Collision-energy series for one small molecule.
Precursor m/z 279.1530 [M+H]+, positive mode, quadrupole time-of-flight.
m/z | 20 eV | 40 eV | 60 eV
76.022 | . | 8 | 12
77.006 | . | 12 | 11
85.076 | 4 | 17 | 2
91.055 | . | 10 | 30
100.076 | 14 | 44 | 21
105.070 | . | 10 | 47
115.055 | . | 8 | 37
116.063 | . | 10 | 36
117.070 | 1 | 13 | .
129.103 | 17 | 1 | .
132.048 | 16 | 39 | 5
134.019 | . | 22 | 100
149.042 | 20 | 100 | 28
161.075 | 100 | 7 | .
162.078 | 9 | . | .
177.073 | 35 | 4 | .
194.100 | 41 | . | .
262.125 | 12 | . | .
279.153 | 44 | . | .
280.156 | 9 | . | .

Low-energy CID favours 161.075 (C6H13N2OS+), whereas high-energy CID favours 134.019 (C8H6S+).
- Based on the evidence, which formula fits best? C15H22N2OS
- What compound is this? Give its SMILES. CC(CN)C(=O)N1CCSC(C)C1c1ccccc1
- Structure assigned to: 3-amino-2-methyl-1-(2-methyl-3-phenylthiomorpholin-4-yl)propan-1-one
